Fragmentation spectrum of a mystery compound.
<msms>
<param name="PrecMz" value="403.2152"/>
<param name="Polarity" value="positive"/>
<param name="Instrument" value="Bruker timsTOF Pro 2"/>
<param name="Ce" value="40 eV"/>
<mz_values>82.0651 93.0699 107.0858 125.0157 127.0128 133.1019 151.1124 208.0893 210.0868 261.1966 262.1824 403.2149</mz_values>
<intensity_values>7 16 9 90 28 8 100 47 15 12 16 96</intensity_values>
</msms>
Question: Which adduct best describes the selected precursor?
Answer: [M+H]+
Question: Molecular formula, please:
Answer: C23H31ClN2O2
Question: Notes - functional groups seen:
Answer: amide; alcohol; tertiary amine; benzene ring; piperidine; aryl chloride
Question: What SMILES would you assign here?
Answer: O=C(NC1CCN(Cc2ccc(Cl)cc2)CC1)C12CC3CC(CC(O)(C3)C1)C2
Question: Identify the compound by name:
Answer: N-{1-[(4-chlorophenyl)methyl]piperidin-4-yl}-3-hydroxyadamantane-1-carboxamide
